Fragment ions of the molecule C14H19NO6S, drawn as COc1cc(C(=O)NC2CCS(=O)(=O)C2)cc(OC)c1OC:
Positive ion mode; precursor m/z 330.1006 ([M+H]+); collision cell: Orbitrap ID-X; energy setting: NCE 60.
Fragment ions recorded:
strong (>30%): 79.0541 124.0518 139.0753 152.0467 195.0652
medium (5-30%): 53.0385 81.0334 81.0698 95.0490 96.0569 109.0647 122.0361 137.0233 151.0390 167.0703 185.0808
